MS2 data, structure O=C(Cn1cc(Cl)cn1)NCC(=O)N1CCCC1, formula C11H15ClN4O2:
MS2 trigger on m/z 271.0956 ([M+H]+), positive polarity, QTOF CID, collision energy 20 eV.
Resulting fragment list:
BEGIN PEAKS
72.0813;53 [C4H10N+]
115.0060;13 [C4H4ClN2+]
129.1027;9 [C6H13N2O+]
143.0014;6 [C5H4ClN2O+]
169.0975;25 [C8H13N2O2+]
172.0277;100 [C6H7ClN3O+]
200.0225;29 [C7H7ClN3O2+]
271.0960;19 [C11H16ClN4O2+]
END PEAKS
